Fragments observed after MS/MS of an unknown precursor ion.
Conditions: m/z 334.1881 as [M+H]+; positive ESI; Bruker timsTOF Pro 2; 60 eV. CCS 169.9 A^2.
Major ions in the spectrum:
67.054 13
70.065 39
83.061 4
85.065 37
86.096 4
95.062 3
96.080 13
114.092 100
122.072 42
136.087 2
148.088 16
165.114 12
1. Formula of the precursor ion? C16H24N5O3+
2. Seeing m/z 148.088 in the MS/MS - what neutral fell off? C8H14N2O3
3. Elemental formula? C16H23N5O3
4. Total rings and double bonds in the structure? 8
5. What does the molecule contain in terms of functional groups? amide, lactam, alcohol, aniline nitrogen, piperazine
6. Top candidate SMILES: O=C(CN1CCCCC(O)C1=O)N1CCN(c2cccnn2)CC1
7. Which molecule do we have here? 3-hydroxy-1-{2-oxo-2-[4-(pyridazin-3-yl)piperazin-1-yl]ethyl}azepan-2-one
